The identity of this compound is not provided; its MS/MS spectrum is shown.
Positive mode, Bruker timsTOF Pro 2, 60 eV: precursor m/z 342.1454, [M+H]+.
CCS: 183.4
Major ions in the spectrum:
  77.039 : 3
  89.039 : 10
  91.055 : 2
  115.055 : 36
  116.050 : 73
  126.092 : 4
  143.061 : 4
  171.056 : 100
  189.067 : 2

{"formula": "C18H19N3O4", "name": "(3aS,7aS)-2-(5-phenyl-1H-pyrazole-3-carbonyl)-octahydropyrano[3,4-c]pyrrole-7a-carboxylic acid", "smiles": "O=C(c1cc(-c2ccccc2)[nH]n1)N1CC2COCCC2(C(=O)O)C1"}
